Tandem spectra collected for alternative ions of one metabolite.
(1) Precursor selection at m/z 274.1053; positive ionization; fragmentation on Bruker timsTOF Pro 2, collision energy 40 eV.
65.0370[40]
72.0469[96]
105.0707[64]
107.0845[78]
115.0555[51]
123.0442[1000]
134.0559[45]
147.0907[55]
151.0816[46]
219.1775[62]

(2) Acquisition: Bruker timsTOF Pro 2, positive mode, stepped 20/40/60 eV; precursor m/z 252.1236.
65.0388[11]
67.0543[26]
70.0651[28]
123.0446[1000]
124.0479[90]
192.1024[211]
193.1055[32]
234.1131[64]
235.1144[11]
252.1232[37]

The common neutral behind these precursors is 251.1161 from 274.1053 as [M+Na]+, 251.1163 from 252.1236 as [M+H]+.
formula	C13H17NO4
fragments	from the [M+Na]+ precursor, 123.0442 C7H7O2+; 72.0469 C3H6NO+
smiles	Cc1cc(C)c(C(=O)N2CCCC2CC(=O)O)o1
